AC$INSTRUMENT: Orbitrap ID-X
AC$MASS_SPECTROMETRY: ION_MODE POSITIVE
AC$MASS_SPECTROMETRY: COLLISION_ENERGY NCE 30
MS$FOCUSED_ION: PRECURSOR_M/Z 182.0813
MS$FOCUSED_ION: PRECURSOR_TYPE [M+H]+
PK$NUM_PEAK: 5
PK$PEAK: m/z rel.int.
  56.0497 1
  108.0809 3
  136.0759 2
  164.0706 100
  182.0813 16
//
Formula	C9H11NO3
Fragments	164.0706 C9H10NO2+
Neutral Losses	H2O (water) to 164.0706
Smiles	Cc1cc(C)n(C)c(=O)c1C(=O)O
